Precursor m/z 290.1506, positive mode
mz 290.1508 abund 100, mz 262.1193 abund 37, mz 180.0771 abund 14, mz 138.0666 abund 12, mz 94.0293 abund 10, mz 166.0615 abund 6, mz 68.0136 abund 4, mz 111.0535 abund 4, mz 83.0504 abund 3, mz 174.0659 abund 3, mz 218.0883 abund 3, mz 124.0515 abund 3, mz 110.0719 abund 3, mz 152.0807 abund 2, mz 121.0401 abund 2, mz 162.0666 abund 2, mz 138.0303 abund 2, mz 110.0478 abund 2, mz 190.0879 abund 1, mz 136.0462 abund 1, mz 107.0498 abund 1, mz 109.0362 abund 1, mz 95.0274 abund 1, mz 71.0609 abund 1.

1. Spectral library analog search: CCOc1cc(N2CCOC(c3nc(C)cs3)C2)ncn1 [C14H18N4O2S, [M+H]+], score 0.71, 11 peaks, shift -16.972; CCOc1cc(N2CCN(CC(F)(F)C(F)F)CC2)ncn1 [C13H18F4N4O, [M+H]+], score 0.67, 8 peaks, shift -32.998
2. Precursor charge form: [M+H]+
3. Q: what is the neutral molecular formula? C15H19N3O3
4. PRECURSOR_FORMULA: C15H20N3O3+
5. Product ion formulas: 262.1193 C13H16N3O3+; 180.0771 C8H10N3O2+; 174.0659 C9H8N3O+; 166.0615 C7H8N3O2+; 138.0666 C6H8N3O+; 124.0515 C5H6N3O+; 94.0293 C5H4NO+; 83.0504 C5H7O+
6. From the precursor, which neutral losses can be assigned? C2H4 (ethylene) to 262.1193
7. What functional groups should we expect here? morpholine, furan, pyrimidine
8. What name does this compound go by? 4-(6-ethoxypyrimidin-4-yl)-2-(5-methylfuran-2-yl)morpholine
9. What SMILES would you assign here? CCOc1cc(N2CCOC(c3ccc(C)o3)C2)ncn1
10. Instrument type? Bruker timsTOF Pro 2
11. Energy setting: 20/40/60 eV combined
12. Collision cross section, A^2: 168.6
